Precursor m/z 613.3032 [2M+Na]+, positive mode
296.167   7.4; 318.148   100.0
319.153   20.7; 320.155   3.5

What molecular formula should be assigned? C16H22FNO3. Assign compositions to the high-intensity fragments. 318.148 C16H22FNNaO3+. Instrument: Bruker timsTOF Pro 2. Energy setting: 20/40/60 eV combined. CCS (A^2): 227.4.
